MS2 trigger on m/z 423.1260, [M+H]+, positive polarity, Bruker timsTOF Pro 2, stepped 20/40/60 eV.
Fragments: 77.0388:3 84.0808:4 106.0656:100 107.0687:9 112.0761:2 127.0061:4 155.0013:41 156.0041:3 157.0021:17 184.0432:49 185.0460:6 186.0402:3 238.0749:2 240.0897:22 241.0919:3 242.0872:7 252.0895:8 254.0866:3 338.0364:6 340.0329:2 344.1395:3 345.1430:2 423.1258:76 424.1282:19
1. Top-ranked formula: C19H23ClN4O3S
2. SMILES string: CS(=O)(=O)Nc1ccc(CNc2ncc(C(=O)N3CCCCC3)cc2Cl)cc1
